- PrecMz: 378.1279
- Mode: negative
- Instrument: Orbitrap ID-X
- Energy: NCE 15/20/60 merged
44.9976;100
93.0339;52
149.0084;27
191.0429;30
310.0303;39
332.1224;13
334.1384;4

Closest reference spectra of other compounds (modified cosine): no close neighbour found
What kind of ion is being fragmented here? [M+HCOO]-
From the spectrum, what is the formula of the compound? C14H18F3N3O3
Best-matching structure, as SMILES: CC(C(=O)NCC1CCOCC1)n1nc(C(F)(F)F)ccc1=O
